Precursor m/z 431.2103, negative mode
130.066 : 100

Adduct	[M+HCOO]-
Formula	C21H27FN4O2
Smiles	C1(c2ccnn2CC)OCCCC1CNC(=O)NC1c2ccccc2CC1F
Instrument	Bruker timsTOF Pro 2
Collision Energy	60 eV
Ccs	215.8
